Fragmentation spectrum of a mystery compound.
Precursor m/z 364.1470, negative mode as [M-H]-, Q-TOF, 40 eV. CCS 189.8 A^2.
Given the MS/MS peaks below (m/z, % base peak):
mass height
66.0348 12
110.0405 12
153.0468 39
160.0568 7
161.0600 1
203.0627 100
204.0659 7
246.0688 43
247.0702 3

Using [M-H]-, the arithmetic 364.1470 + 1.0073 gives 365.1543 Da for M.
Formula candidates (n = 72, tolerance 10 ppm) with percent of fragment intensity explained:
C21H20FN3O2 +0.9 ppm, 97%
C18H21F2N3O3 -2.2 ppm, 100%
C14H17F2N9O +5.1 ppm, 100%
In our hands C21H20FN3O2 and C18H21F2N3O3 covered the product ions equally; we went with C21H20FN3O2 (+0.9 ppm, RDBE 13).
Main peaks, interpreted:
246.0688 C12H9FN3O2-, loss of C9H10
203.0627 C11H8FN2O-, loss of C10H11NO
153.0468 C7H6FN2O-, loss of C14H13NO
110.0405 C6H5FN-, loss of C15H14N2O2
66.0348 C4H4N-, loss of C17H15FN2O2
Assign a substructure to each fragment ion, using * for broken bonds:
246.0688 *n1cccc1C(=O)Nc1ccc(F)c(C(N)=O)c1
203.0627 *c1cc(NC(=O)c2cccn2*)ccc1F
153.0468 *Nc1ccc(F)c(C(N)=O)c1
110.0405 *Nc1ccc(F)c(*)c1
Record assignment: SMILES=CC(Cc1ccccc1)n1cccc1C(=O)Nc1ccc(F)c(C(N)=O)c1; formula=C21H20FN3O2
